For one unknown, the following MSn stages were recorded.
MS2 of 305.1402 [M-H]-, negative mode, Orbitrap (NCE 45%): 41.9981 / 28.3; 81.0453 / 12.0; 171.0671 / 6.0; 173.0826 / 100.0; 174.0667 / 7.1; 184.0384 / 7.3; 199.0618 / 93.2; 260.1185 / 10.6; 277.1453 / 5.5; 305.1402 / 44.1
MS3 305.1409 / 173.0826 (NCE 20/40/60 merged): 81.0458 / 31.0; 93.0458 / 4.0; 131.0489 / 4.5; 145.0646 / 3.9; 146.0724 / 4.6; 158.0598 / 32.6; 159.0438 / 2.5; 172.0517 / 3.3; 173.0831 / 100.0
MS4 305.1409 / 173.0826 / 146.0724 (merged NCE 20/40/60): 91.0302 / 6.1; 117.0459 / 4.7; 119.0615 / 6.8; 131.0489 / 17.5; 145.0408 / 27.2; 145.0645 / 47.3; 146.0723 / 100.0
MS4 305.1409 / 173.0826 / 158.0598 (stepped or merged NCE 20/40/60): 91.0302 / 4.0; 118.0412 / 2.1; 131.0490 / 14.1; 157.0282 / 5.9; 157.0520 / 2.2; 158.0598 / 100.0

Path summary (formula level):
C18H17N4O-, minus C9H8O gives C9H9N4-, minus CHN gives C8H8N3-
C18H17N4O-, minus C9H8O gives C9H9N4-, minus CH3 gives C8H6N4-
1. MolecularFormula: C18H18N4O
2. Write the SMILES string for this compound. Cc1ccc(C)c(C(=O)Nc2ccc(-n3ccnc3C)nc2)c1
